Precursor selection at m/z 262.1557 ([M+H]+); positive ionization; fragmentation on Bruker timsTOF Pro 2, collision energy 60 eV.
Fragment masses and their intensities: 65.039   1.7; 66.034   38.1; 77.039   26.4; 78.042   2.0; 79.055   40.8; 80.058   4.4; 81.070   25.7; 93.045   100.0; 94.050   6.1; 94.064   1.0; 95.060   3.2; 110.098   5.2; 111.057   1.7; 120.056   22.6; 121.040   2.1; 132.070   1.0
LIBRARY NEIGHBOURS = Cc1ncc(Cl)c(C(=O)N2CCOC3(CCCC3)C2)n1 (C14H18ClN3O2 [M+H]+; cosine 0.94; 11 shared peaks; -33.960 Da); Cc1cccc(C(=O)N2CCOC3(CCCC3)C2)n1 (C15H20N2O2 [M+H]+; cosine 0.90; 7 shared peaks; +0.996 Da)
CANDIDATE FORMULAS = C11H20FN3O3 (-1.7 ppm), C14H19N3O2 (+2.7 ppm), C12H24NO3P (-3.7 ppm), C13H24ClNO2 (-4.3 ppm), C9H20ClN7 (+5.9 ppm); 8 CHNOPSFCl formulas within 10 ppm
FORMULA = C14H19N3O2
PRECURSOR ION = C14H20N3O2+
FRAGMENTS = 120.056 C6H6N3+, 110.098 C7H12N+, 95.060 C5H7N2+, 93.045 C5H5N2+, 81.070 C6H9+, 79.055 C6H7+, 77.039 C6H5+, 66.034 C4H4N+
SMILES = Cc1cnc(C(=O)N2CCOC3(CCCC3)C2)cn1
